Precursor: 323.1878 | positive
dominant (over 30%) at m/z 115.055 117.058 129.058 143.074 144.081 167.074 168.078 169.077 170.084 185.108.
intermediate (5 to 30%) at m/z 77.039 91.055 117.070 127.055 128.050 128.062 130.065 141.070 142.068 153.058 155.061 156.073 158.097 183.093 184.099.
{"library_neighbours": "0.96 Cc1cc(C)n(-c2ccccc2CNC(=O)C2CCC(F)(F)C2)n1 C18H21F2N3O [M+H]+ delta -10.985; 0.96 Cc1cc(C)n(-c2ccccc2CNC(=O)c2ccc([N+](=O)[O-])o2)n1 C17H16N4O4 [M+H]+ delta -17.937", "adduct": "[M+H]+", "candidate_formulas": "C17H27N2O2P (-1.5 ppm), C18H27ClN2O (-2.1 ppm), C19H22N4O (+3.6 ppm), C15H27FO6 (+4.2 ppm); 23 CHNOPSFCl formulas within 10 ppm", "formula": "C19H22N4O", "fragments": "170.084 C11H10N2+, 169.077 C11H9N2+, 167.074 C12H9N+", "diagnostic_ions": "91.055 = benzyl/tropylium, 77.039 = phenyl", "smiles": "Cc1cc(C)n(-c2ccccc2CNC(=O)C2(C#N)CCCC2)n1", "instrument": "Bruker timsTOF Pro 2", "collision_energy": "60 eV", "ccs": "179.7"}
